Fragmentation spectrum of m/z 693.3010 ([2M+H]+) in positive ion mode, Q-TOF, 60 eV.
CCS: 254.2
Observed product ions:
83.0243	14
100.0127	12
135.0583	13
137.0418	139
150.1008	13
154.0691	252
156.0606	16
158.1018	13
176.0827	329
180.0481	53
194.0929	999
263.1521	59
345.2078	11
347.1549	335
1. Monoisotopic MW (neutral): 346.1463
2. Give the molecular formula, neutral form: C17H22N4O2S
3. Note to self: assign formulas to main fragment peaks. 194.0929 C9H12N3O2+; 180.0481 C9H10NOS+; 176.0827 C9H10N3O+; 154.0691 C8H12NS+
4. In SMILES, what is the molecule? Cn1nc(C2CCCO2)cc1NC(=O)N1CCCC1c1cccs1
5. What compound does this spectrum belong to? N-[1-methyl-3-(oxolan-2-yl)-1H-pyrazol-5-yl]-2-(thiophen-2-yl)pyrrolidine-1-carboxamide
